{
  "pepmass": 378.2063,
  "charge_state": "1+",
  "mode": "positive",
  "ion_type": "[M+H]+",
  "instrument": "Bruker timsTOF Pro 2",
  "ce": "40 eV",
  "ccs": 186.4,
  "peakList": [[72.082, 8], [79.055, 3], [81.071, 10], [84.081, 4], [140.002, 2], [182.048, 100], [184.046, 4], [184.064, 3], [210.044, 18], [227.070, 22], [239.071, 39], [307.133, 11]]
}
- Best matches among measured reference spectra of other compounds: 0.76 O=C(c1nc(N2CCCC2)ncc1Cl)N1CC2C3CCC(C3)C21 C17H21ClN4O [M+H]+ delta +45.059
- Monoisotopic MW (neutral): 377.1982
- Best-fit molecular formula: C19H28ClN5O
- Which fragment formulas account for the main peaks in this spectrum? 307.133 C15H20ClN4O+; 239.071 C10H12ClN4O+; 227.070 C9H12ClN4O+; 210.044 C9H9ClN3O+; 182.048 C8H9ClN3+
- Characteristic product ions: 84.081 = tetrahydropyridinium (piperidine type)
- Elucidated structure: CC1(N2CCCC2)CCN(C(=O)c2nc(N3CCCC3)ncc2Cl)CC1
